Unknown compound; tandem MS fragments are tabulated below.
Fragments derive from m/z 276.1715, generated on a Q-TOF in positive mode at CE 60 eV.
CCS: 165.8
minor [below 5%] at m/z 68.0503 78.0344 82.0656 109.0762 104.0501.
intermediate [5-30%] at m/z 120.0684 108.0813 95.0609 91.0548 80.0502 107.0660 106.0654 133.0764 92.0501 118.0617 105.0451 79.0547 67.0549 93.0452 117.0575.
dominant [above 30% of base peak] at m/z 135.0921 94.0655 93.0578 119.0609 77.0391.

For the [M+H]+ case the neutral comes to 276.1715 - 1.0073 = 275.1642 Da.
Against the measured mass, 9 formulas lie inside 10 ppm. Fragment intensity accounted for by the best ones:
C8H21N9S +0.6 ppm, 82%
C15H21N3O2 +3.1 ppm, 98%
C8H18FN9O +8.7 ppm, 83%
The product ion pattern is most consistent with C15H21N3O2 (mass error +3.1 ppm, RDBE 7).
Candidate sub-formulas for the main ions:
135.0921 C8H11N2+, loss of C7H11NO2
120.0684 C7H8N2+, loss of C8H14NO2
119.0609 C7H7N2+, loss of C8H15NO2
108.0813 C7H10N+, loss of C8H12N2O2
95.0609 C5H7N2+, loss of C10H15NO2
94.0655 C6H8N+, loss of C9H14N2O2
93.0578 C6H7N+, loss of C9H15N2O2
91.0548 C7H7+, loss of C8H15N3O2
77.0391 C6H5+, loss of C9H17N3O2
Pieces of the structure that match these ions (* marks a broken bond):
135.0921 *C1CCCc2c1cnn2C
120.0684 *C1CCCc2c1cnn2*
119.0609 *C1CCCc2c1cnn2*
95.0609 *Cc1c(*)cnn1C
Answer: C15H21N3O2, Cn1ncc2c1CCCC2NC(=O)C1CC12CCOC2
